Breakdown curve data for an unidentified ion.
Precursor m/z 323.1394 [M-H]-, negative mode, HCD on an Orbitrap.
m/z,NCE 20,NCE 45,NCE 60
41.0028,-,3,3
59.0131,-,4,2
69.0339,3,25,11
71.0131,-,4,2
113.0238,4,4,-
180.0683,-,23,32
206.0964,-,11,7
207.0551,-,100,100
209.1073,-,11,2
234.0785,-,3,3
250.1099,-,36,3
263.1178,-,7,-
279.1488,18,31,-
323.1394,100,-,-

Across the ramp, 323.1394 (C19H19N2O3-) is the base peak at the low end and 207.0551 (C13H7N2O-) at the high end.
Key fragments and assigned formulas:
279.1488 C18H19N2O-; 250.1099 C16H14N2O-; 209.1073 C14H13N2-; 207.0551 C13H7N2O-; 69.0339 C4H5O-
Which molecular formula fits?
C19H20N2O3
SMILES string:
CCn1c2ccccc2c2cc(NC(=O)CCCC(=O)O)ccc21
State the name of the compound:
5-[(9-ethyl-9H-carbazol-3-yl)amino]-5-oxopentanoic acid
